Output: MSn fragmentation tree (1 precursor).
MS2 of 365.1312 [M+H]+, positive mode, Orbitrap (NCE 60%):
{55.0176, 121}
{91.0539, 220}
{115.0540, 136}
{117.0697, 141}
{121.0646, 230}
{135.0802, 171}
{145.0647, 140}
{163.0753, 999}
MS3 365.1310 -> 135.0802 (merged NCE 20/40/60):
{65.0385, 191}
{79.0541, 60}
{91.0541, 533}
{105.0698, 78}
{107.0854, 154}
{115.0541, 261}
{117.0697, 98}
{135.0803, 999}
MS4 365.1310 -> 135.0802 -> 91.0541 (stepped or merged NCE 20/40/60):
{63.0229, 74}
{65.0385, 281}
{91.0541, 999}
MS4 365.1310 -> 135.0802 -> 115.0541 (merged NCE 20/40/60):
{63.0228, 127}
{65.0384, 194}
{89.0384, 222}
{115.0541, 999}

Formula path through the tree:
C18H19F2N2O4+ -(C9H8F2N2O3)-> C9H11O+ -(C2H4O)-> C7H7+
C18H19F2N2O4+ -(C9H8F2N2O3)-> C9H11O+ -(H4O)-> C9H7+
{"formula": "C18H18F2N2O4", "smiles": "c1c(F)cc(F)cc1C(O)C(=O)NNC(=O)c1ccc(O)c(C)c1CC"}
